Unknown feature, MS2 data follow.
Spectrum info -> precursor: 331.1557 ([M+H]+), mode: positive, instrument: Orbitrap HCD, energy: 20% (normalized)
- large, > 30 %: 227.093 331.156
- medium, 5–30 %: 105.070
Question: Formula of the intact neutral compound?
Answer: C20H18N4O
Question: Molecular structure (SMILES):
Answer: CC(Nc1ncnc2[nH]c(-c3ccc(O)cc3)cc12)c1ccccc1
